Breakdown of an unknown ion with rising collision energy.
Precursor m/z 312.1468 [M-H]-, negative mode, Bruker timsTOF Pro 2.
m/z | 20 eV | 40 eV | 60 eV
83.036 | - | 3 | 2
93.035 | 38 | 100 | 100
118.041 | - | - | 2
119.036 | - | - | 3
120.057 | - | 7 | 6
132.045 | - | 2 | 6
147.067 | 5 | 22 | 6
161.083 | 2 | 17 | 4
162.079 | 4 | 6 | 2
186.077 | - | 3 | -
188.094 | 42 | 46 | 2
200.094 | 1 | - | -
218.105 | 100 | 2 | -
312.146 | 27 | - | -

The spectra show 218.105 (C10H12N5O-) as the strongest signal at low energy, with 93.035 (C6H5O-) taking its place at high energy.
1. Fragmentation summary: 218.105 C10H12N5O-, 188.094 C9H10N5-, 161.083 C8H9N4-, 147.067 C7H7N4-, 93.035 C6H5O-
2. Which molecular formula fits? C16H19N5O2
3. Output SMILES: CCc1cc(NCC(O)COc2ccccc2)n2ncnc2n1
